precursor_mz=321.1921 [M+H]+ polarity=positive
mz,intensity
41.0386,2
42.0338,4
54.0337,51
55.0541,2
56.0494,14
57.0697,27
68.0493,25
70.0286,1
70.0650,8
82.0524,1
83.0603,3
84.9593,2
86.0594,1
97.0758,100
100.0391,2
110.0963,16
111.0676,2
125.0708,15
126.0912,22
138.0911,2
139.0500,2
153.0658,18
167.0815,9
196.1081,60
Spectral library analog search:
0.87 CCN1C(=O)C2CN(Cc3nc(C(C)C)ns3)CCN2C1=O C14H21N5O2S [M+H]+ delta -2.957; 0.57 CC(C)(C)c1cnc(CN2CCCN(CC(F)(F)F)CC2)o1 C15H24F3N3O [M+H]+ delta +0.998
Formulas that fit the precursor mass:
C16H24N4O3 (-0.1 ppm), C11H25ClN8O (+2.6 ppm), C11H24F4N4O2 (+4.0 ppm); 10 CHNOPSFCl formulas within 5 ppm
Give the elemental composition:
C16H24N4O3
Key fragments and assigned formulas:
196.1081 C9H14N3O2+; 97.0758 C5H9N2+; 54.0337 C3H4N+
Diagnostic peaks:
57.0697 = butyl cation
Best-matching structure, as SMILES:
CCN1C(=O)C2CN(Cc3nc(C(C)(C)C)co3)CCN2C1=O
Which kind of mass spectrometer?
Orbitrap ID-X
Energy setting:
60% (normalized)
